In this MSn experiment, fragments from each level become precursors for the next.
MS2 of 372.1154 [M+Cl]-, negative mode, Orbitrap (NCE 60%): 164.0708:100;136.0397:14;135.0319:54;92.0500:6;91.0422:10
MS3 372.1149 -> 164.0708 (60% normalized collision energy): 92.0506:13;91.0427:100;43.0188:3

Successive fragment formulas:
C16H23ClN3O3S- -(C7H13ClN2OS)-> C9H10NO2-
Assigned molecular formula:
C16H23N3O3S
Assigned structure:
CCOC(=O)c1ccc(NC(=S)NCCN2CCOCC2)cc1
